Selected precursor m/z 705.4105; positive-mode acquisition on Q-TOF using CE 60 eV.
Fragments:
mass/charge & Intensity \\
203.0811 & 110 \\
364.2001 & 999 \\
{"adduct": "[2M+Na]+", "formula": "C20H27N3O2", "fragments": "364.2001 C20H27N3NaO2+; 203.0811 C11H11N2O2+", "smiles": "O=C(NCC1CC(=O)N(C2CC2)C1)N1CCC(Cc2ccccc2)C1"}
